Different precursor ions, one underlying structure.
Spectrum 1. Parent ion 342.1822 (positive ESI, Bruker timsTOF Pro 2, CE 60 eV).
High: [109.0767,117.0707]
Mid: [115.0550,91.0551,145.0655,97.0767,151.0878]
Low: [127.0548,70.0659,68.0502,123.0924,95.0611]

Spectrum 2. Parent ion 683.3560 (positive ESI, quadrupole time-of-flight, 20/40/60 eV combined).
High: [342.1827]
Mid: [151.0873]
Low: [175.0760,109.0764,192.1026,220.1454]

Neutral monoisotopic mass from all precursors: 341.1749 from 342.1822 as [M+H]+, 341.1744 from 683.3560 as [2M+H]+.
From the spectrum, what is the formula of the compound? C19H23N3O3
Give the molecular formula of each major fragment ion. from the [2M+H]+ precursor, 342.1827 C19H24N3O3+, 175.0760 C11H11O2+, 151.0873 C8H11N2O+
Proposed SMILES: Cc1n[nH]c(C)c1CCC(=O)N1CCCC1c1ccc2c(c1)OCO2
